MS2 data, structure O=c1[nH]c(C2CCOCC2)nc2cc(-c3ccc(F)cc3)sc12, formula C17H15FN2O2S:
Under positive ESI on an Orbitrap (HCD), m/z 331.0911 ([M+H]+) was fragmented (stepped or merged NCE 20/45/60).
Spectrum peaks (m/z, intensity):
mass_to_charge: [331.0911, 313.0804, 297.0493, 301.0805, 284.0415, 298.0571, 285.0493, 148.0553, 220.0225, 287.0648, 67.0539, 311.0648, 230.0435, 165.0165, 272.0537, 273.0494]
h: [1000, 321, 147, 134, 124, 107, 101, 64, 62, 47, 40, 31, 31, 30, 28, 23]
ion: ["C17H16FN2O2S+", "C17H14FN2OS+", "C16H10FN2OS+", "C16H14FN2OS+", "C15H9FN2OS+", "C16H11FN2OS+", "C15H10FN2OS+", null, null, "C15H12FN2OS+", "C5H7+", null, null, null, "C15H11FNOS+", "C14H10FN2OS+"]
